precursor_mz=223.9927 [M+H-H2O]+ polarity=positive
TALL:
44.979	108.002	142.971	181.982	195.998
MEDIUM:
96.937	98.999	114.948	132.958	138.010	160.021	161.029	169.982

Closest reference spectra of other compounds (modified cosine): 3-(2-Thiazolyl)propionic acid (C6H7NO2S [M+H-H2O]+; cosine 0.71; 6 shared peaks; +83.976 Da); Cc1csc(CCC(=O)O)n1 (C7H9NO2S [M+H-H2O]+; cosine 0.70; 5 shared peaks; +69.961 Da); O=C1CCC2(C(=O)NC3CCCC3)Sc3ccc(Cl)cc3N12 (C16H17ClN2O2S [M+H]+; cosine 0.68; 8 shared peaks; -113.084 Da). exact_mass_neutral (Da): 240.9964. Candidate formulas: C8H4FN3O3S (+1.0 ppm), C10H8ClNO2S (-1.8 ppm), C7H6ClF2NO4 (+2.7 ppm), C5H5F2N3O4S (-3.7 ppm); 11 CHNOPSFCl formulas within 5 ppm. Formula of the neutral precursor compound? C10H8ClNO2S. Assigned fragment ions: 195.998 C9H7ClNS+, 181.982 C8H5ClNS+, 169.982 C7H5ClNS+, 161.029 C9H7NS+, 160.021 C9H6NS+. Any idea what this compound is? 3-(5-chloro-1,3-benzothiazol-2-yl)propanoic acid. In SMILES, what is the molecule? O=C(O)CCc1nc2cc(Cl)ccc2s1. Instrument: Orbitrap ID-X. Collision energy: NCE 60.
